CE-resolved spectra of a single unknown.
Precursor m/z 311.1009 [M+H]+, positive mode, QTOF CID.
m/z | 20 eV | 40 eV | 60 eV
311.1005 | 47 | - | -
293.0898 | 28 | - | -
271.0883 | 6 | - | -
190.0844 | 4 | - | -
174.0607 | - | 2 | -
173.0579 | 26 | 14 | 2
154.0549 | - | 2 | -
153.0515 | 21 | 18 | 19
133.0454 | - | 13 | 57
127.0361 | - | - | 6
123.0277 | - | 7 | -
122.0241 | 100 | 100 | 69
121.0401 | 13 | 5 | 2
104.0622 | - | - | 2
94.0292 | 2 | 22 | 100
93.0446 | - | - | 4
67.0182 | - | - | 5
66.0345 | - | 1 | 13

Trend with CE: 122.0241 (C6H4NO2+) dominant early, 94.0292 (C5H4NO+) dominant late.
FRAGMENTS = 293.0898 C15H12F3N2O+, 173.0579 C9H8F3+, 153.0515 C9H7F2+, 133.0454 C9H6F+, 122.0241 C6H4NO2+, 121.0401 C6H5N2O+, 94.0292 C5H4NO+
FORMULA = C15H13F3N2O2
SMILES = C(=O)(NCCc1ccc(C(F)(F)F)cc1)c1cccnc1O
